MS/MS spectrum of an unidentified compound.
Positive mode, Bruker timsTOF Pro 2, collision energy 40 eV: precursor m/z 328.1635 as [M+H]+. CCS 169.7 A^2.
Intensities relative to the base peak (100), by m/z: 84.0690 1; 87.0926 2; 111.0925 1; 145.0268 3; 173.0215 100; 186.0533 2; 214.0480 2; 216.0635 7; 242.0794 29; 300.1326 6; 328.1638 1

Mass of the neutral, [M+H]+ basis: 328.1635 - 1.0073 = 327.1562 Da
Elemental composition C16H20F3N3O (+1.2 ppm, RDBE 7), picked from 36 formulas within 10 ppm.
MS2 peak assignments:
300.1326 C14H17F3N3O+, loss of ethylene (C2H4)
242.0794 C12H11F3NO+, loss of C4H10N2
216.0635 C10H9F3NO+, loss of C6H12N2
173.0215 C8H4F3O+, loss of C8H17N3
145.0268 C7H4F3+, loss of C9H17N3O
Bond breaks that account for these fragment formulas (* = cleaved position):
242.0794 *C1CCN(C(=O)c2cccc(C(F)F)c2F)C1
173.0215 *C(=O)c1cccc(C(F)F)c1F
145.0268 *c1cccc(C(F)F)c1F
So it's O=C(c1cccc(C(F)F)c1F)N1CCC(N2CCNCC2)C1, which fits C16H20F3N3O.
